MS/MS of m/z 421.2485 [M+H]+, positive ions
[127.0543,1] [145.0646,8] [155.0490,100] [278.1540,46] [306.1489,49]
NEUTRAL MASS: 420.2413
FORMULA: C26H32N2O3
SMILES: O=C(C1CC2CCCCC2N1C(=O)c1ccc2ccccc2c1)N1CCCC(O)CC1
INSTRUMENT: Orbitrap ID-X
COLLISION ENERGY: stepped or merged NCE 15/20/60
